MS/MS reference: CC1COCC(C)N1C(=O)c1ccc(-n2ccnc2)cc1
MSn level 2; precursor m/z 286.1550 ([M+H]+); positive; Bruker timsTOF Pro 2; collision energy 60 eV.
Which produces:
**INTENSE (above 30% of base peak)** 144.0687 [C9H8N2+]
**MODERATE (5-30%)** 143.0608 [C9H7N2+] 117.0579 [C8H7N+] 116.0500 [C8H6N+] 90.0467 91.0544
**FAINT (below 5%)** 89.0387 [C7H5+] 173.0708 [C10H9N2O+] 104.0499 158.0839 188.0821 [C10H10N3O+] 170.0723 [C10H8N3+] 200.0821 [C11H10N3O+] 214.0977 [C12H12N3O+]
CCS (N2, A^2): 177.7
